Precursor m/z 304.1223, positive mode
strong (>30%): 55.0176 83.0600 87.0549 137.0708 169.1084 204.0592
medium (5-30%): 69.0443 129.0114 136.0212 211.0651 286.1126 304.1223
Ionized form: [M+H]+
Molecular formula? C14H17N5OS
What's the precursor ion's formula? C14H18N5OS+
Fragmentation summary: 204.0592 C10H10N3S+; 169.1084 C7H13N4O+; 137.0708 C7H9N2O+; 87.0549 C3H7N2O+; 83.0600 C4H7N2+
Compound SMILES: Cc1cnn(CCC(=O)NNC(=S)Nc2ccccc2)c1
Compound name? 2-[3-(4-methyl-1H-pyrazol-1-yl)propanoyl]-N-phenylhydrazinecarbothioamide
Which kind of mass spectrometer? Orbitrap ID-X
Energy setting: NCE 15/20/60 merged
